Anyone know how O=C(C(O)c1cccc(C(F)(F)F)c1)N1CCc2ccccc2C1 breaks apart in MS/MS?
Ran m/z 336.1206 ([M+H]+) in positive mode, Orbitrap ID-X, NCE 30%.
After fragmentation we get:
BEGIN PEAKS
112.021	8
132.080	100 <C9H10N+>
151.055	7
186.072	6 <C9H10F2NO+>
243.080	7
290.116	39 <C17H15F3N+>
END PEAKS
